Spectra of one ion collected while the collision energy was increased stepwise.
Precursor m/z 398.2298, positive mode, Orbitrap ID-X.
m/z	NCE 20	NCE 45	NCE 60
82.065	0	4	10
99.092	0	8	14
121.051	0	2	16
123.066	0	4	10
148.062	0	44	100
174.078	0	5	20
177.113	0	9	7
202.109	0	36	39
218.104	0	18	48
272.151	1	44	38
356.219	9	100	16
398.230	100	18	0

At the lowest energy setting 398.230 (C20H28N7O2+) is the base peak; at the highest, 148.062 (C6H6N5+) is.
1. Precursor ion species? [M+H]+
2. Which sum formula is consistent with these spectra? C20H27N7O2
3. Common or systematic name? 1-(4-{4-[(1-{[1,2,4]triazolo[4,3-b]pyridazin-6-yl}piperidin-4-yl)oxy]but-2-yn-1-yl}piperazin-1-yl)ethan-1-one
4. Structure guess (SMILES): CC(=O)N1CCN(CC#CCOC2CCN(c3ccc4nncn4n3)CC2)CC1
